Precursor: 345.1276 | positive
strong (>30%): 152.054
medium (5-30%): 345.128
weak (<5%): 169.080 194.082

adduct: [M+H]+
formula: C18H20N2O3S
rdbe: 10
groups: carboxylic acid; amide; benzene ring; thiazole
smiles: O=C(CCc1ccc(C(=O)O)cc1)NC1(c2nccs2)CCCC1
instrument: Bruker timsTOF Pro 2
collision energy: 20 eV
ccs: 173.4
